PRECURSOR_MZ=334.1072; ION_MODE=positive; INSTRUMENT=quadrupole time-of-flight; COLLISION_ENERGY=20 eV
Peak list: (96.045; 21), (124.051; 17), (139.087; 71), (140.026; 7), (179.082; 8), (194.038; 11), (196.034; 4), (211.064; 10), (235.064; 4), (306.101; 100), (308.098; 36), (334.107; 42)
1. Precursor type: [M+H]+
2. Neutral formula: C15H16ClN5O2
3. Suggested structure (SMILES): Cn1nncc1CC(=O)NC1CCN(c2ccccc2Cl)C1=O
